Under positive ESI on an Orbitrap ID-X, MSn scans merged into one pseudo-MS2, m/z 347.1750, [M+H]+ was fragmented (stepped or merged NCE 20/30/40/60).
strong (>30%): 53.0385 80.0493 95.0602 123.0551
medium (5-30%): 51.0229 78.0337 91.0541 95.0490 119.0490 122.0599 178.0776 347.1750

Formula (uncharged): C22H22N2O2. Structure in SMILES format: CCOc1ccc(C(Cc2ccccc2)NC(=O)c2ccncc2)cc1. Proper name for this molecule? N-[1-(4-ethoxyphenyl)-2-phenylethyl]isonicotinamide.
